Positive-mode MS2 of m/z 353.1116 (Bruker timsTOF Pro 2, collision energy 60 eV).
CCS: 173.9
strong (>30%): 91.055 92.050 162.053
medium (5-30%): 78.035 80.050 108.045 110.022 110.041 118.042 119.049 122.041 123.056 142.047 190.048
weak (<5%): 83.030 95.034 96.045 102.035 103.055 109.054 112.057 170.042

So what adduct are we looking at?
[M+H]+
Provide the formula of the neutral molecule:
C17H15F3N2O3
Functional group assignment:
amide, benzene ring, pyridine, trifluoromethyl
2D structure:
c1ccc2c(c1)OC(C(=O)NCc1cccnc1OCC(F)(F)F)C2
Identify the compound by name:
N-{[2-(2,2,2-trifluoroethoxy)pyridin-3-yl]methyl}-2,3-dihydro-1-benzofuran-2-carboxamide
